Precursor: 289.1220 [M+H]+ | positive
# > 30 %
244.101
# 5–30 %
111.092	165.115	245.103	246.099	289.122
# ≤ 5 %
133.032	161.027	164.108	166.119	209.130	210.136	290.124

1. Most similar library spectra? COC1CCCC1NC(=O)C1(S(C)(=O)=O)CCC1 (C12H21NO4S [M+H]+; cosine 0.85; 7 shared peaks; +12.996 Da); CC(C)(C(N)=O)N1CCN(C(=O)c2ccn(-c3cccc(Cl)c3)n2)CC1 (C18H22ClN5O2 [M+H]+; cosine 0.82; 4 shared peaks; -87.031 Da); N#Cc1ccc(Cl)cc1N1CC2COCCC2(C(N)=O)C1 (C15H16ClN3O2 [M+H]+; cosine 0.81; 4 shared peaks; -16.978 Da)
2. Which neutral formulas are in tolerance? C12H20N2O4S (+1.2 ppm), C15H17ClN4 (+1.9 ppm), C11H22ClFO5 (+2.6 ppm), C13H13FN6O (+4.3 ppm); 40 CHNOPSFCl formulas within 10 ppm
3. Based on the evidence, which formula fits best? C12H20N2O4S
4. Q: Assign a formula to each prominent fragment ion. 244.101 C11H18NO3S+, 165.115 C10H15NO+, 111.092 C6H11N2+
5. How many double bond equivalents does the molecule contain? 4
6. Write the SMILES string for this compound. CC1(C(N)=O)CCN(C(=O)C2(S(C)(=O)=O)CCC2)C1
7. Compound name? 1-(1-methanesulfonylcyclobutanecarbonyl)-3-methylpyrrolidine-3-carboxamide
8. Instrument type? Bruker timsTOF Pro 2
9. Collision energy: 20 eV
10. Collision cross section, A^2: 158.9
